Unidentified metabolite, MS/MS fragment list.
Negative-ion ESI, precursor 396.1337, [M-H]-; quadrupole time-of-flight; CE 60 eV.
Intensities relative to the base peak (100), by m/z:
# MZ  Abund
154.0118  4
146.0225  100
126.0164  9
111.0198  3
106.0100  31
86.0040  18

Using [M-H]-, the arithmetic 396.1337 + 1.0073 gives 397.1410 Da for M.
Of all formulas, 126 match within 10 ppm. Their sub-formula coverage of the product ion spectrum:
C17H16FN9O2 -0.3 ppm, 100%
C19H19F4N3O2 -0.9 ppm, 100%
C16H23N5O5S -2.6 ppm, 100%
C12H16F5N9O +3.0 ppm, 100%
C16H20FN5O6 +3.1 ppm, 100%
Although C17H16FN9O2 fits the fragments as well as C19H19F4N3O2 does, the formula is C19H19F4N3O2 (-0.9 ppm, RDBE 10).
Going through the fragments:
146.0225 C6H3F3N-, loss of C13H15FN2O2
126.0164 C6H2F2N-, loss of C13H16F2N2O2
106.0100 C6HFN-, loss of C13H17F3N2O2
Fragmentation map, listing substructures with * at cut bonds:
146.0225 *Nc1ccc(F)c(F)c1F
Formula C19H19F4N3O2 - structure CN(CC(=O)NCCc1ccc(F)cc1)CC(=O)Nc1ccc(F)c(F)c1F.
